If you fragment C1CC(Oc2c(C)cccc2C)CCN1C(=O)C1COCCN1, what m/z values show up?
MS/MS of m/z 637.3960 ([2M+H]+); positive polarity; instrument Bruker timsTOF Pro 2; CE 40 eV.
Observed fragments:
strong (>30%): 86.0602 [C4H8NO+] 206.1549 [C13H20NO+] 319.2024 [C18H27N2O3+]
weak (<5%): 84.0803 [C5H10N+] 197.1302 [C10H17N2O2+]
CCS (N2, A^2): 254.2
